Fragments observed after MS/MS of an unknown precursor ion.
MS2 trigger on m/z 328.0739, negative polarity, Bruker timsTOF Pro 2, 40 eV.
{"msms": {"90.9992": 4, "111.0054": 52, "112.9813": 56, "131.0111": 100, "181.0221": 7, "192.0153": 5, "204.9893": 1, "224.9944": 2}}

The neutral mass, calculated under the [M-H]- assumption, is 328.0739 + 1.0073 = 329.0812 Da.
73 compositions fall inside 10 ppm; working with C14H14F3N3OS (+0.6 ppm; RDBE 8).
Assign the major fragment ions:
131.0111 C6H2F3-, loss of C8H11N3OS
111.0054 C6HF2-, loss of C8H12FN3OS
90.9992 C6F-, loss of C8H13F2N3OS
Fragments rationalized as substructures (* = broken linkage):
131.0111 *c1ccc(F)c(F)c1F
In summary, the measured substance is CC(C)(C)c1nnc(CNC(=O)c2ccc(F)c(F)c2F)s1, of composition C14H14F3N3OS.
